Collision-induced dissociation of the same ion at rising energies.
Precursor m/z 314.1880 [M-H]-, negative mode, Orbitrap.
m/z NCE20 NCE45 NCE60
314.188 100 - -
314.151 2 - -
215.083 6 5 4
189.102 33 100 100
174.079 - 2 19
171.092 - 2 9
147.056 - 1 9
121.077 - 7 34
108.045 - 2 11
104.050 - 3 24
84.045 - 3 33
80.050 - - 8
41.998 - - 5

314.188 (C18H24N3O2-) is most intense at low collision energy but is overtaken by 189.102 (C11H13N2O-) at high collision energy.
Product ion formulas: 189.102 C11H13N2O-, 174.079 C10H10N2O-, 121.077 C7H9N2-, 108.045 C6H6NO-, 104.050 C7H6N-, 84.045 C4H6NO-. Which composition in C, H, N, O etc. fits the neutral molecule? C18H25N3O2. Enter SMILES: Cc1ccc(NC(=O)NC2CCCCC2)cc1NC(=O)C1CC1.
